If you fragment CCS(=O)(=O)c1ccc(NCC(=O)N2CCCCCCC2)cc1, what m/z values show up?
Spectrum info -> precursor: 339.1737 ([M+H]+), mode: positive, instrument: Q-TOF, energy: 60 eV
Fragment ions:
strong (>30%): 105.0582
medium (5-30%): 104.0504 114.1289 170.0281 198.0593
weak (<5%): 76.0311 78.0471 121.0533
